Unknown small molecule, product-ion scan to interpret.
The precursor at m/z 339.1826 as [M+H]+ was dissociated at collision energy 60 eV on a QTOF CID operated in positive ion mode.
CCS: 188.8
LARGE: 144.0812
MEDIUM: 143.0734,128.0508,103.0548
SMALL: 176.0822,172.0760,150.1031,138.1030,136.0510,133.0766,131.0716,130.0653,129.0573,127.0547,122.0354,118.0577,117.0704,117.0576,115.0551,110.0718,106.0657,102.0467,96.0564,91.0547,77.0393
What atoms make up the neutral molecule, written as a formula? C19H22N4O2
Write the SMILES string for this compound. Cn1cc(CC(=O)Nc2cc(C3CCOCC3)[nH]n2)c2ccccc21
